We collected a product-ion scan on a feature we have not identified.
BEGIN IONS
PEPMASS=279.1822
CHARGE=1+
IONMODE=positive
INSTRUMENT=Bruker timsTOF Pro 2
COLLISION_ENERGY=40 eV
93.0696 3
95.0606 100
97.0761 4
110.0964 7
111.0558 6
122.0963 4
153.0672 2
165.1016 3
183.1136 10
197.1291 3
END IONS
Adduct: [M+H]+
Formula: C14H22N4O2
Name: 2-[(1-methyl-1H-imidazol-2-yl)methoxy]-N-{octahydrocyclopenta[b]pyrrol-3a-yl}acetamide
Smiles: Cn1ccnc1COCC(=O)NC12CCCC1NCC2
